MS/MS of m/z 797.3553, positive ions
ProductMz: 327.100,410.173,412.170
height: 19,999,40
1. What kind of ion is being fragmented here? [2M+Na]+
2. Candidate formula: C20H26ClN5O
3. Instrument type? Bruker timsTOF Pro 2
4. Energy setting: 20/40/60 eV combined
5. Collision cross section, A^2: 295.5
